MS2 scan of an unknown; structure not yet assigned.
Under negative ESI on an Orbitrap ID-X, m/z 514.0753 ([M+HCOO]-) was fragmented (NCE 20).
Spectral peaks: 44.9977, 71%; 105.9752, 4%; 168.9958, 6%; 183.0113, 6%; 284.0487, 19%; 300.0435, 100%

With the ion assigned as [M+HCOO]-, the free molecule has mass 514.0753 - 44.9982 = 469.0771.
formula_candidates=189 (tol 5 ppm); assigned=C22H19N3O5S2; error=+1.0 ppm; rdbe=15
Taking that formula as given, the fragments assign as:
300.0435 C14H10N3O3S-, loss of C9H10O4S
284.0487 C14H10N3O2S-, loss of C9H10O5S
183.0113 C8H7O3S-, loss of C15H13N3O4S
168.9958 C7H5O3S-, loss of C16H15N3O4S
105.9752 C5NS-, loss of C18H20N2O7S
Classification: Organoheterocyclic compounds > Benzimidazoles
Note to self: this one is COc1cc2ncn(-c3cc(OCc4ccccc4S(C)(=O)=O)c(C#N)s3)c2cc1OC, C22H19N3O5S2.
